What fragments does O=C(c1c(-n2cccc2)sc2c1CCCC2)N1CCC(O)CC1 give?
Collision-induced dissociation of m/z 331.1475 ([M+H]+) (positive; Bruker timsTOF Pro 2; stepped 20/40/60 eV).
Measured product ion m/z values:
154.066:3,
168.082:8,
169.089:5,
174.038:3 <C10H8NS+>,
202.067:15,
203.066:3 <C11H11N2S+>,
230.065:100 <C13H12NOS+>,
331.148:3 <C18H23N2O2S+>
Ion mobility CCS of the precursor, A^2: 175.6
